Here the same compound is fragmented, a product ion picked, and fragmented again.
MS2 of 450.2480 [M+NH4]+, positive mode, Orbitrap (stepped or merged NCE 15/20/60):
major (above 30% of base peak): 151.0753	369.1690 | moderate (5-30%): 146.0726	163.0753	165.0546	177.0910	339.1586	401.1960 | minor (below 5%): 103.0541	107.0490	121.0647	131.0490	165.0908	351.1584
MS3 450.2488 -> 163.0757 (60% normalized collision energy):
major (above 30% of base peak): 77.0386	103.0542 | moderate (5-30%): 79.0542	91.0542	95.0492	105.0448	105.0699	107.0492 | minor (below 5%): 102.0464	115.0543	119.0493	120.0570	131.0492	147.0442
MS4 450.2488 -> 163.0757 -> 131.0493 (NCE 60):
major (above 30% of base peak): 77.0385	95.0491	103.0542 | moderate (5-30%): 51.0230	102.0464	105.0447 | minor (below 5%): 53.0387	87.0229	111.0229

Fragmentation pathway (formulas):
C24H36NO7+ -(C14H25NO5)-> C10H11O2+ -(CH4O)-> C9H7O+
1. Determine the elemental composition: C24H32O7
2. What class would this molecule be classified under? Dibenzylbutane lignans
3. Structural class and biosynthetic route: Shikimates and Phenylpropanoids; Lignans
4. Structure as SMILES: COCC(Cc1ccc(OC)c(OC)c1)C(COC)Cc1cc(OC)c2c(c1)OCO2
5. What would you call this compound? Niranthin
6. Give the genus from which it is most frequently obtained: Phyllanthus
